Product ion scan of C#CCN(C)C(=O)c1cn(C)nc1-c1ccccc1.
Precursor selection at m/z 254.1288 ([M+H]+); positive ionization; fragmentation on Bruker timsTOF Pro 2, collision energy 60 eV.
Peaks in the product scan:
77.039 <999> "C6H5+" / 89.039 <686> / 102.035 <242> / 103.055 <208> / 104.050 <208> / 115.042 <272> / 115.054 <101> / 116.050 <950> / 127.055 <209> / 128.050 <133> "C9H6N+" / 128.062 <456> / 130.029 <214> / 130.066 <159> / 142.053 <634> "C9H6N2+" / 144.045 <304> / 155.060 <135> "C10H7N2+" / 156.067 <90> "C10H8N2+" / 182.072 <109> "C11H8N3+" / 185.071 <212> "C11H9N2O+"
